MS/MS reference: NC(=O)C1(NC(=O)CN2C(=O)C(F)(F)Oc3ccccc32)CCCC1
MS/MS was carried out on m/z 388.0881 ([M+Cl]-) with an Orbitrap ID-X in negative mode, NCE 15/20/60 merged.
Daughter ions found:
strong (>30%): 352.1116 388.0885
medium (5-30%): 41.9981 112.9852 118.0293 134.0242 153.0663 184.0208 310.1229 334.1009
weak (<5%): 102.0344 284.1033
